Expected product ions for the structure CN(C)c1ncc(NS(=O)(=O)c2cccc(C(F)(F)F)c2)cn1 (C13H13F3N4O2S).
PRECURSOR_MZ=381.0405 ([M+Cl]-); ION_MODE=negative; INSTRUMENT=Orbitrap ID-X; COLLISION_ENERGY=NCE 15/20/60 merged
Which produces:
137.0824 13
145.0264 6
161.0209 4
208.9878 32
265.0693 6
266.0773 22
281.1008 8
330.0402 2 [C12H9F3N4O2S-]
345.0635 100 [C13H12F3N4O2S-]
